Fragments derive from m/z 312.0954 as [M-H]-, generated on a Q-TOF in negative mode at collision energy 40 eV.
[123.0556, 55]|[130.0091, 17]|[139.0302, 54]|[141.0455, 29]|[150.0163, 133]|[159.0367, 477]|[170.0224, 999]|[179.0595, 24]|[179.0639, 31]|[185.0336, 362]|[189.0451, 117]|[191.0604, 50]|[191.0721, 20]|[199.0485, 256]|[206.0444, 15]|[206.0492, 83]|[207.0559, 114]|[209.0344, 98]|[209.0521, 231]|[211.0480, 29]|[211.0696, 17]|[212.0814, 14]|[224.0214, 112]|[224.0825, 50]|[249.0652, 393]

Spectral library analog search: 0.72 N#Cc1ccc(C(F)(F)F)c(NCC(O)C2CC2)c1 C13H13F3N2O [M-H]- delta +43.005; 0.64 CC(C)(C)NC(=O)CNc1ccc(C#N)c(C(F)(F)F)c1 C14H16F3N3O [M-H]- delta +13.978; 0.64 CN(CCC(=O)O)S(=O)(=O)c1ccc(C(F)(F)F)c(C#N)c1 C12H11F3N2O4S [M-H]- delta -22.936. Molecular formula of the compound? C14H14F3N3O2. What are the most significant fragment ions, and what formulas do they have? 249.0652 C13H8F3N2-; 170.0224 C8H3F3N-; 159.0367 C9H4FN2-. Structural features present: amide, alcohol, aniline nitrogen, nitrile, benzene ring, piperidine, trifluoromethyl. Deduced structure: N#Cc1ccc(C(F)(F)F)c(N2CCCC(O)(C(N)=O)C2)c1.
